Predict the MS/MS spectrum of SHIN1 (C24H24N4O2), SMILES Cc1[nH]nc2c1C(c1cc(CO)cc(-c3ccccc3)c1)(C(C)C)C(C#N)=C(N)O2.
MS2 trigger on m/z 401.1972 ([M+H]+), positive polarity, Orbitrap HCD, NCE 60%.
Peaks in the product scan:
99.055:259[C4H7N2O+] 111.055:999 125.071:362 179.086:592[C14H11+] 203.086:196[C16H11+] 204.094:691[C16H12+] 205.102:227[C16H13+] 219.118:442[C17H15+]
